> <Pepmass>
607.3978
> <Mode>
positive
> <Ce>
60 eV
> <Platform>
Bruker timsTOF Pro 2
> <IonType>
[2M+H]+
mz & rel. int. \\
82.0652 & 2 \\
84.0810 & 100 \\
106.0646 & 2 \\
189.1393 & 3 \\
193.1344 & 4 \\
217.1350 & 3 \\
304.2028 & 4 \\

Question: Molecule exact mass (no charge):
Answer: 303.1947
Question: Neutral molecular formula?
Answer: C17H25N3O2
Question: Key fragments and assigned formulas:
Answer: 304.2028 C17H26N3O2+, 193.1344 C11H17N2O+, 84.0810 C5H10N+
Question: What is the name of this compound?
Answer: (2S)-N-{3-[(N-ethylacetamido)methyl]phenyl}piperidine-2-carboxamide
Question: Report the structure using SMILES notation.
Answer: C(C)(=O)N(CC)Cc1cccc(NC(=O)C2CCCCN2)c1
